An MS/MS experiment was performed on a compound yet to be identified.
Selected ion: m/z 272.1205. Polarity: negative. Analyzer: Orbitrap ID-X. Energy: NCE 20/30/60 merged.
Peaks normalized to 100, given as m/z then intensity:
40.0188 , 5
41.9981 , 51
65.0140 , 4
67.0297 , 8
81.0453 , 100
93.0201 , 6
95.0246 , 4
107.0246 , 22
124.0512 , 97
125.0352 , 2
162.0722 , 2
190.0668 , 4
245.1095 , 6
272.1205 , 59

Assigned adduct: [M-H]-. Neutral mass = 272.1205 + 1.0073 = 273.1278 Da.
7 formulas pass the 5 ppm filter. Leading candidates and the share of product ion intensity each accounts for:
C15H16FN3O +0.1 ppm, 97%
C7H20FN5O3S +2.5 ppm, 22%
C12H17F2N3O2 -4.1 ppm, 97%
C18H15N3 +4.3 ppm, 41%
C10H16F5N3 +4.9 ppm, 38%
The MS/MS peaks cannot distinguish C15H16FN3O from C12H17F2N3O2. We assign C15H16FN3O (+0.1 ppm error, RDBE 9).
Breaking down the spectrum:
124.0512 C5H6N3O-, loss of C10H9F
107.0246 C5H3N2O-, loss of C10H12FN
81.0453 C4H5N2-, loss of C11H10FNO
67.0297 C3H3N2-, loss of C12H12FNO
41.9981 CNO-, loss of C14H15FN2; cyanate
Interpreted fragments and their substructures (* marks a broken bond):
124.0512 *NC(=O)Cc1ccn[nH]1
107.0246 *C(=O)Cc1ccn[nH]1
81.0453 *Cc1ccn[nH]1
67.0297 *c1ccn[nH]1
The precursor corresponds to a C15H16FN3O species with structure CC1(c2ccc(F)cc2)CC1NC(=O)Cc1ccn[nH]1.
